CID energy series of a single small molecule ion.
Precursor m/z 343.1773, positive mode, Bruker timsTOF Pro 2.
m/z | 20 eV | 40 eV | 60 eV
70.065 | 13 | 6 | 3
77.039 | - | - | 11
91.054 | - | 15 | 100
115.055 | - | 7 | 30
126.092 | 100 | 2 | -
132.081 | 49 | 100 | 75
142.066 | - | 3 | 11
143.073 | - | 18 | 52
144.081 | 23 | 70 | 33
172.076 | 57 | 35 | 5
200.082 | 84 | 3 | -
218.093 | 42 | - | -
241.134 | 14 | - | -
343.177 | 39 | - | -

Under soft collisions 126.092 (C7H12NO+) leads; under hard collisions 91.054 (C7H7+) leads.
Selected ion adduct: [M+H]+. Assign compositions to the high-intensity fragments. 218.093 C11H12N3O2+; 200.082 C11H10N3O+; 126.092 C7H12NO+; 91.054 C7H7+; 77.039 C6H5+; 70.065 C4H8N+. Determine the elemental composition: C18H22N4O3. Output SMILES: Cc1ccc(-n2nnc(C(=O)N(CC(C)C(=O)O)C3CC3)c2C)cc1.
